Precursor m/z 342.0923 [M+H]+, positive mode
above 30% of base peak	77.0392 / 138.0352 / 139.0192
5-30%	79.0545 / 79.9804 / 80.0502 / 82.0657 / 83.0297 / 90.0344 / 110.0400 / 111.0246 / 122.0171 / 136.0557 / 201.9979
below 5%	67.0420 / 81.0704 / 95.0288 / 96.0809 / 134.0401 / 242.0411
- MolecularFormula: C14H16FN3O4S
- Which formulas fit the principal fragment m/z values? 201.9979 C7H5FNO3S+; 138.0352 C7H5FNO+; 79.0545 C6H7+
- Does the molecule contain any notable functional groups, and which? amide, lactam, sulfonamide, benzene ring, pyrrolidine, aryl fluoride
- Substance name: 3-fluoro-4-{4-oxo-3,9-diazabicyclo[4.2.1]nonane-9-carbonyl}benzene-1-sulfonamide
- SMILES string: NS(=O)(=O)c1ccc(C(=O)N2C3CCC2CC(=O)NC3)c(F)c1
- Instrument: Bruker timsTOF Pro 2
- Which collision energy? 60 eV
- Collision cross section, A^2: 182.0
